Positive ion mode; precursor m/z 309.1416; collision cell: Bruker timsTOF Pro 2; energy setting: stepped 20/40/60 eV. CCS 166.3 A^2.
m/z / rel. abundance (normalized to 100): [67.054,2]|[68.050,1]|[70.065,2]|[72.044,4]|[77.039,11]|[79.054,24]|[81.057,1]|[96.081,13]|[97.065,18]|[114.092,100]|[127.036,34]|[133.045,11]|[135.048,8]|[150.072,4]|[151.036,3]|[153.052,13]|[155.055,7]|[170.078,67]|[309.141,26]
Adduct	[M+H]+
Formula	C16H18F2N2O2
Name	3-[2-(2,6-difluorophenyl)cyclopropyl]-1-{7-oxabicyclo[2.2.1]heptan-2-yl}urea
Smiles	O=C(NC1CC2CCC1O2)NC1CC1c1c(F)cccc1F
